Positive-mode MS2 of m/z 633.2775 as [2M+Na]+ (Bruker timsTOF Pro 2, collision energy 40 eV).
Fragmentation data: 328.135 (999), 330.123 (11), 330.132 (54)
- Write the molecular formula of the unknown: C17H23NO2S
- Interpreted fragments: 328.135 C17H23NNaO2S+
